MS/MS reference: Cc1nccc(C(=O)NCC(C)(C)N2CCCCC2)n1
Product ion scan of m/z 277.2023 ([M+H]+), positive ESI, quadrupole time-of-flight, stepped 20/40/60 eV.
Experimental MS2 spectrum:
{"data": [[66.034, 4, "C4H4N+"], [86.097, 49, "C5H12N+"], [93.045, 47, "C5H5N2+"], [120.056, 14, "C6H6N3+"], [133.077, 4], [174.103, 73, "C10H12N3+"], [192.114, 100, "C10H14N3O+"], [277.203, 94, "C15H25N4O+"]]}
